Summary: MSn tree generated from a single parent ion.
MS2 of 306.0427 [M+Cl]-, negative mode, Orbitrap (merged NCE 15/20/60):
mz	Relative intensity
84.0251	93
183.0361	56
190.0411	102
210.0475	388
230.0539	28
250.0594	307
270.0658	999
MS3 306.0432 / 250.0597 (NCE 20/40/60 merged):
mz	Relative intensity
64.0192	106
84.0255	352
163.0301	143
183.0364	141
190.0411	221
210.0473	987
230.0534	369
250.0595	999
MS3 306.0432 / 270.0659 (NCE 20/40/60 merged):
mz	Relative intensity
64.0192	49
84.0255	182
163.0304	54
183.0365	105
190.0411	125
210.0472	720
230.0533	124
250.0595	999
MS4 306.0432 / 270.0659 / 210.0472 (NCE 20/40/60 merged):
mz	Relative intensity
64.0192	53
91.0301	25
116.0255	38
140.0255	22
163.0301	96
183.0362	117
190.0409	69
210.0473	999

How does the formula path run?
C12H9ClF4N3-, minus ClFH2 gives C12H7F3N3-
C12H9ClF4N3-, minus ClH gives C12H8F4N3-, minus F3H3 gives C12H5FN3-
- Neutral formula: C12H9F4N3
- Structure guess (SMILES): Fc1ccc2ncnc(NC3CC3C(F)(F)F)c2c1
- State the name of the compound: 6-fluoro-N-[(1R,2R)-2-(trifluoromethyl)cyclopropyl]quinazolin-4-amine
